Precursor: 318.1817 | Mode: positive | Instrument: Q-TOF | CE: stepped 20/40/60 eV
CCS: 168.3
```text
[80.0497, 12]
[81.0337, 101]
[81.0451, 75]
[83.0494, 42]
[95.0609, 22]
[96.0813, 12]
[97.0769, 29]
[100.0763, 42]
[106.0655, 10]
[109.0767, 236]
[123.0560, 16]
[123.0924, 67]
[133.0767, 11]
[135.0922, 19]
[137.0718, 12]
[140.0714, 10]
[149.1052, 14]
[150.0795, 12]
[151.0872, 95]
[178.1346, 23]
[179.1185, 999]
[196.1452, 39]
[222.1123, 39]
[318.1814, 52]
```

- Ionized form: [M+H]+
- Which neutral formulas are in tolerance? C17H23N3O3 (+1.5 ppm), C15H20FN7 (-6.3 ppm), C12H21F2N7O (-9.9 ppm), C13H19N9O (+10.0 ppm); 23 CHNOPSFCl formulas within 10 ppm
- Which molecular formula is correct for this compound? C17H23N3O3
- Give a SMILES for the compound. CCn1cc(C2OCCCC2NC(=O)CCc2ccco2)cn1
